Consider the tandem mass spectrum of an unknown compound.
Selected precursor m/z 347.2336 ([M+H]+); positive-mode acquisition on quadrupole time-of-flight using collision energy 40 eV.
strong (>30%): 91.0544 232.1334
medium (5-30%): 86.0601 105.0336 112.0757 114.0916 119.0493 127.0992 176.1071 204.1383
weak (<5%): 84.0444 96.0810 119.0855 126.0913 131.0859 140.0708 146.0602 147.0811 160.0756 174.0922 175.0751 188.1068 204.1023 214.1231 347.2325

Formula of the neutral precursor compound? C20H30N2O3
Canonical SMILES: CC1CN(C(=O)c2ccc(CN3CCC(CO)CC3)cc2)CCCO1
Compound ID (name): (1-{[4-(2-methyl-1,4-oxazepane-4-carbonyl)phenyl]methyl}piperidin-4-yl)methanol
